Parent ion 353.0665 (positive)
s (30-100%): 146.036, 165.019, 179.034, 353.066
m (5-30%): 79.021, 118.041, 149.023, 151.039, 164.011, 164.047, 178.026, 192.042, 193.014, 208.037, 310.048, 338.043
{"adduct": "[M+H]+", "formula": "C19H12O7", "fragments": "338.043 C18H10O7+, 179.034 C9H7O4+, 178.026 C9H6O4+, 165.019 C8H5O4+, 164.047 C9H8O3+, 164.011 C8H4O4+, 151.039 C8H7O3+, 146.036 C9H6O2+", "neutral_losses": "CH3 (a methyl radical) to 338.043", "np_class": "Shikimates and Phenylpropanoids; Coumarins; Simple coumarins", "groups": "phenol; methoxy; benzene ring", "smiles": "COc1cc2cc(Oc3ccc4ccc(=O)oc4c3)c(=O)oc2cc1O", "name": "Daphnoretin", "main_family": "Thymelaeaceae", "instrument": "Orbitrap ID-X", "collision_energy": "merged NCE 20/45/60"}
